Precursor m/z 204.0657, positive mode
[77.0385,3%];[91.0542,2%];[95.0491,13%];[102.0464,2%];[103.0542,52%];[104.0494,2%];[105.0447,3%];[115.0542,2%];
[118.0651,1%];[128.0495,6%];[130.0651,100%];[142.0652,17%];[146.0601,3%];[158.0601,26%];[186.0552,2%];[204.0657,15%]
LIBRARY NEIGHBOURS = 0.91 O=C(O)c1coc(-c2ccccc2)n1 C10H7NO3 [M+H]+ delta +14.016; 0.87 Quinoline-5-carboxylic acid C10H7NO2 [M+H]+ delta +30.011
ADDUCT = [M+H]+
CANDIDATE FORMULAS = C11H9NO3 (+0.9 ppm), C9H11F2NS (+2.0 ppm), C6H12F3NOS (-3.7 ppm), C8H10FNO4 (-4.7 ppm)
FORMULA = C11H9NO3
DIAGNOSTIC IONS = 77.0385 = phenyl
RDBE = 8
SMILES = Cc1cccc2c(=O)c(C(=O)O)c[nH]c12
INSTRUMENT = Orbitrap ID-X
COLLISION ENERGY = 60% (normalized)
